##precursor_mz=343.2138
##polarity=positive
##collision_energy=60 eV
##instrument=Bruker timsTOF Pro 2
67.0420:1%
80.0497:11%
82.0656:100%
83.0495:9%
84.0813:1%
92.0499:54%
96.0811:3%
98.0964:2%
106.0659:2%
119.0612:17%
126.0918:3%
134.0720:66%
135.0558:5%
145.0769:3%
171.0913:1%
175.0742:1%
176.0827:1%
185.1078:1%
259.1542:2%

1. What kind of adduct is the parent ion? [M+H]+
2. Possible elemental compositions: C16H27FN4O3 (-0.6 ppm), C19H26N4O2 (+2.8 ppm), C9H24F2N10O2 (+3.9 ppm), C14H32FN2O4P (-5.4 ppm), C24H26N2 (-9.0 ppm); 33 CHNOPSFCl formulas within 10 ppm
3. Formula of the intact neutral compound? C19H26N4O2
4. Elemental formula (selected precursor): C19H27N4O2+
5. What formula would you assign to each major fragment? 134.0720 C7H8N3+, 92.0499 C6H6N+, 82.0656 C5H8N+
6. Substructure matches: amide; pyridine; piperidine
7. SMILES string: CCCCC(=O)N1CCC(Cc2nc(-c3cccc(C)n3)no2)CC1
